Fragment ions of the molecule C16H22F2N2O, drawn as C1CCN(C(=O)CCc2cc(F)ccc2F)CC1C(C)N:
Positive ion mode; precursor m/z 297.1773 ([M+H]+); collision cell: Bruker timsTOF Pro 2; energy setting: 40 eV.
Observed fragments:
strong (>30%): 112.113 141.052
medium (5-30%): 84.081 121.046
weak (<5%): 70.065 101.039 127.036 280.150
Collision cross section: 159.7
